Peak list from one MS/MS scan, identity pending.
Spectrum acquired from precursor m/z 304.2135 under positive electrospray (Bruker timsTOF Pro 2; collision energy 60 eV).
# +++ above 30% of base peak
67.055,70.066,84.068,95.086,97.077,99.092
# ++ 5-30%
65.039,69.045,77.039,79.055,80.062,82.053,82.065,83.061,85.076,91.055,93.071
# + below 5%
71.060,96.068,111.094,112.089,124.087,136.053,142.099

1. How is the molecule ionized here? [M+H]+
2. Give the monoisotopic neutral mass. 303.2059
3. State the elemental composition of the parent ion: C16H26N5O+
4. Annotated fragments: 99.092 C5H11N2+, 97.077 C5H9N2+, 95.086 C7H11+, 91.055 C7H7+, 84.068 C4H8N2+, 77.039 C6H5+, 70.066 C4H8N+, 67.055 C5H7+
5. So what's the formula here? C16H25N5O
6. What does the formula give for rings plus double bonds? 7
7. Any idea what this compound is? N-(dicyclopropylmethyl)-3-(1H-imidazol-2-yl)-4-methylpiperazine-1-carboxamide
8. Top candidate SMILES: CN1CCN(C(=O)NC(C2CC2)C2CC2)CC1c1ncc[nH]1
